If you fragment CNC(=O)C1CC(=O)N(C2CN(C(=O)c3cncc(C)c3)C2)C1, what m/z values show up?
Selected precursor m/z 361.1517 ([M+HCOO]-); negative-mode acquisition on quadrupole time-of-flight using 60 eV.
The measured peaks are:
# LARGE [> 30 %]
84.046 [C4H6NO-] 112.039 [C5H6NO2-]
# MEDIUM [5–30 %]
80.051 [C5H6N-]
# SMALL [≤ 5 %]
116.049
Ion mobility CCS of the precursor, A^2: 185.5
